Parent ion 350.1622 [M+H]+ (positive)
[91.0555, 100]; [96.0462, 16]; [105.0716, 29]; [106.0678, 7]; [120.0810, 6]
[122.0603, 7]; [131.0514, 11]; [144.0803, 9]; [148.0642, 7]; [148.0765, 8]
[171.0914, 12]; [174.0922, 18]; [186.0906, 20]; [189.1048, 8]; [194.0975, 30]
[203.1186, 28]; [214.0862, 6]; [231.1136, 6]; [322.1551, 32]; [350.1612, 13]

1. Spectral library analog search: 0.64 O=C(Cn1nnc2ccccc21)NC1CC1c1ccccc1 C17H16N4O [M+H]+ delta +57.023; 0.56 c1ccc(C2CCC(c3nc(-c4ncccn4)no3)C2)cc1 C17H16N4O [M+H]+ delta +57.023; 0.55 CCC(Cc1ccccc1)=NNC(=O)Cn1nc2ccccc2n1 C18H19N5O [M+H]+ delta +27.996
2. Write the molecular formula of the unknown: C19H19N5O2
3. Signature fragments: 91.0555 = benzyl/tropylium
4. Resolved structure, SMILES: O=C(Cn1nnc2ccccc21)NC1CC(=O)N(Cc2ccccc2)C1
5. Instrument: Bruker timsTOF Pro 2
6. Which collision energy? stepped 20/40/60 eV
7. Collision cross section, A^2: 250.3
